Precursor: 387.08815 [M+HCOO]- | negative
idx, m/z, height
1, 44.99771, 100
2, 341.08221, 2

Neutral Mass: 342.0902
Candidate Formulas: C7H15F5N6O2S (+0.6 ppm), C16H20Cl2N2O2 (-0.7 ppm), C12H21ClFN2O4P (-3.5 ppm), C17H15ClN4O2 (+4.7 ppm), C12H20F2N2O3S2 (+4.7 ppm); 50 CHNOPSFCl formulas within 5 ppm
Formula: C16H20Cl2N2O2
Smiles: CC1OCCC1NC(=O)NC1CC(c2ccc(Cl)c(Cl)c2)C1
Instrument: Orbitrap ID-X
Collision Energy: 20% (normalized)
